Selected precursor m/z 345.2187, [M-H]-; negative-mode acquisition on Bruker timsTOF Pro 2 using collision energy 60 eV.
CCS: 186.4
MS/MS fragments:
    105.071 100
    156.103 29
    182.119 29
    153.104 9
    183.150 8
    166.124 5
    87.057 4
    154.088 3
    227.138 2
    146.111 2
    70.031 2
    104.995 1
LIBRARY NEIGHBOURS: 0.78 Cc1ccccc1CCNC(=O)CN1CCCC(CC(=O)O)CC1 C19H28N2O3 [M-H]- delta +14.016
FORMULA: C20H30N2O3
PRECURSOR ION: C20H29N2O3-
FRAGMENTS: 183.150 C10H19N2O-; 182.119 C10H16NO2-; 166.124 C10H16NO-; 156.103 C8H14NO2-; 153.104 C8H13N2O-; 105.071 C8H9-; 87.057 C3H7N2O-
SMILES: Cc1ccccc1CCNC(=O)C(C)N1CCCC(CCC(=O)O)C1
